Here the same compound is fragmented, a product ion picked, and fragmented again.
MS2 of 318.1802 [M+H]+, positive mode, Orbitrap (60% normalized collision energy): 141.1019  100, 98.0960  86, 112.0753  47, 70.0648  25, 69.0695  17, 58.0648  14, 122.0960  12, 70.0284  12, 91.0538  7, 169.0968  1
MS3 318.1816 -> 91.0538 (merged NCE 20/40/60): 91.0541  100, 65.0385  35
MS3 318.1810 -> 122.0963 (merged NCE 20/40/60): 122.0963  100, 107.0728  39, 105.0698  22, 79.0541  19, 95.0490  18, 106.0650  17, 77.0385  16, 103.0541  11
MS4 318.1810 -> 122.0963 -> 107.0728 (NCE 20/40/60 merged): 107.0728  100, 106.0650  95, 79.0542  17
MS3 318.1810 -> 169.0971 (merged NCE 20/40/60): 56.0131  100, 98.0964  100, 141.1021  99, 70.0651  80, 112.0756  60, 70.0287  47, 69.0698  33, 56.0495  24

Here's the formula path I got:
C17H24N3O3+ -(C10H17N3O3)-> C7H7+
C17H24N3O3+ -(C9H12N2O3)-> C8H12N+ -(CH3)-> C7H9N+
C17H24N3O3+ -(C9H11NO)-> C8H13N2O2+
Suggest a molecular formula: C17H23N3O3
Compound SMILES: CCC1(CC)NC(=O)N(CC(=O)Nc2cc(C)cc(C)c2)C1=O
